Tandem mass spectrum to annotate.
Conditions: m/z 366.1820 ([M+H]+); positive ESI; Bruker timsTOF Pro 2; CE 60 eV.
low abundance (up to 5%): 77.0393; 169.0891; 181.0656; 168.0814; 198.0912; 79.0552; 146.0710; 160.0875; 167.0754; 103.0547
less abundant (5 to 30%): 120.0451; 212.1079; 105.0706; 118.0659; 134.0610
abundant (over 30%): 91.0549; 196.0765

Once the [M+H]+ adduct is accounted for, M = 366.1820 - 1.0073 = 365.1747 Da.
Got 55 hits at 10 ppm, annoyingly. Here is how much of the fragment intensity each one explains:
C14H23N9OS +0.3 ppm, 100%
C21H23N3O3 +2.1 ppm, 100%
C15H24N7O2P +5.0 ppm, 100%
Tie-break: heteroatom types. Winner C21H23N3O3 (+2.1 ppm, RDBE 12); runner-up C14H23N9OS needs more element kinds.
Proposed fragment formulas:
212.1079 C14H14NO+, loss of C7H10N2O2
196.0765 C13H10NO+, loss of C8H14N2O2
134.0610 C8H8NO+, loss of C13H16N2O2
120.0451 C7H6NO+, loss of C14H18N2O2
118.0659 C8H8N+, loss of C13H16N2O3
105.0706 C8H9+, loss of C13H15N3O3
91.0549 C7H7+, loss of C14H17N3O3
It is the C21H23N3O3 compound drawn as CN(Cc1noc(C2CCOCC2)n1)c1ccccc1Oc1ccccc1.
